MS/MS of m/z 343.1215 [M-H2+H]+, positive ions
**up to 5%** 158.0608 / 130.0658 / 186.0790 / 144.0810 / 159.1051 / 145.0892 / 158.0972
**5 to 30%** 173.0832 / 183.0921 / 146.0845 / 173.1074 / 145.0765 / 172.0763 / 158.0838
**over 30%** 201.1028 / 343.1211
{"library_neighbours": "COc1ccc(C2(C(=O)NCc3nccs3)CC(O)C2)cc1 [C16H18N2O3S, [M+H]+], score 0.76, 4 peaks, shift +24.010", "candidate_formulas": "C19H21ClN2O2 (+2.1 ppm), C10H20N10S2 (-4.4 ppm), C13H26Cl2N2O4 (+8.5 ppm), C24H21Cl (-9.6 ppm); 74 CHNOPSFCl formulas within 10 ppm", "formula": "C19H21ClN2O2", "smiles": "Cc1cc(OC(C)C(=O)Nc2cccc3c2CNCC3)ccc1Cl", "instrument": "Bruker timsTOF Pro 2", "collision_energy": "20/40/60 eV combined", "ccs": "185.3"}
